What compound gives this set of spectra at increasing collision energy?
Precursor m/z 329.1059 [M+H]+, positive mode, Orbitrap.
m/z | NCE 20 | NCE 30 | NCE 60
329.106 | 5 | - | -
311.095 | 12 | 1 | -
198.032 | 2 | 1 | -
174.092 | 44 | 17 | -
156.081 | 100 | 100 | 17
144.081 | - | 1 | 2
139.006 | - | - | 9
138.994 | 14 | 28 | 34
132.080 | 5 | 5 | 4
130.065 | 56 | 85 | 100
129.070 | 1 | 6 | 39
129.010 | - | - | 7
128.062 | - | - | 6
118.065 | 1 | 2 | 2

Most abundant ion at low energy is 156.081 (C11H10N+); at high energy it is 130.065 (C9H8N+).
fragments	311.095 C18H16ClN2O+, 174.092 C11H12NO+, 156.081 C11H10N+, 138.994 C7H4ClO+, 130.065 C9H8N+, 129.070 C10H9+
formula	C18H17ClN2O2
smiles	O=C(NC(CO)Cc1c[nH]c2ccccc12)c1ccc(Cl)cc1
